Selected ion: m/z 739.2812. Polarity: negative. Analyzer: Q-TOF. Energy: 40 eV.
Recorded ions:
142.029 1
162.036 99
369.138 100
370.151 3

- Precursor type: [2M-H]-
- Anyone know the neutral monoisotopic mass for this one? 370.1441
- Neutral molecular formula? C19H19FN4O3
- Report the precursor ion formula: C38H37F2N8O6-
- What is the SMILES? CC1Cc2c(C(=O)NCc3cc(-c4ccccc4F)on3)n[nH]c2C(C)O1
